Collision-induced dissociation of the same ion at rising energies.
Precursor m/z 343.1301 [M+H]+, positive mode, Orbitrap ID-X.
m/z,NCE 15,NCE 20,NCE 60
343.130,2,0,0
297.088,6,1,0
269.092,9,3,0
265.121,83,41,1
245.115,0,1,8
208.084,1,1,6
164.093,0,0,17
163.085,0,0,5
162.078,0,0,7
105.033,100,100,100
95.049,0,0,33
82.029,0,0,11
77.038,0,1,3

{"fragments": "105.033 C7H5O+, 82.029 C4H4NO+", "formula": "C18H18N2O5", "smiles": "C(C)OC(=O)C(Cc1ccc([N+](=O)[O-])cc1)NC(=O)c1ccccc1"}
